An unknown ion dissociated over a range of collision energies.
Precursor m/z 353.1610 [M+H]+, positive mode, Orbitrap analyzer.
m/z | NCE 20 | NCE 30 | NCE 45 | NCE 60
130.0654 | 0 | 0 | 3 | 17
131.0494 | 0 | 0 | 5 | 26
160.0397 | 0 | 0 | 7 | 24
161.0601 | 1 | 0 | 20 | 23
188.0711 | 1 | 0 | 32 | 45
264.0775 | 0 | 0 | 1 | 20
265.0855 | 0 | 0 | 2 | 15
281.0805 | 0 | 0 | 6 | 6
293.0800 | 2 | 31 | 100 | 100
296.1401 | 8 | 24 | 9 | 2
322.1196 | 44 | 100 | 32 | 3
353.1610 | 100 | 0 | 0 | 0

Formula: C19H20N4O3
Smiles: CNC(=O)N1N=C(c2ccc(N)cc2)c2cc3c(cc2CC1C)OCO3
